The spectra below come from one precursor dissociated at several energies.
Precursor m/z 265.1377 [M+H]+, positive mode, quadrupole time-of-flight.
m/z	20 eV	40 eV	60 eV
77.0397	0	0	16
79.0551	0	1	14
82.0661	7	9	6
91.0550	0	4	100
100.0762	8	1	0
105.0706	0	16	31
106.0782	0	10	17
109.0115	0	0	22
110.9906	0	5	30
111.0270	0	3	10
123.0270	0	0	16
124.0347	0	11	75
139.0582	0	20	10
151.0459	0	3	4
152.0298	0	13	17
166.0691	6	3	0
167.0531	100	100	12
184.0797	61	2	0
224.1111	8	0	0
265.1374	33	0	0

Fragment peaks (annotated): 184.0797 C9H14NOS+, 167.0531 C9H11OS+, 152.0298 C8H8OS+, 139.0582 C8H11S+, 124.0347 C7H8S+, 123.0270 C7H7S+, 110.9906 C5H3OS+. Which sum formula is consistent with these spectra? C14H20N2OS. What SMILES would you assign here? CCC(CC#N)NC(=O)c1ccc(C(C)(C)C)s1. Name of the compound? 5-tert-butyl-N-(1-cyanobutan-2-yl)thiophene-2-carboxamide.
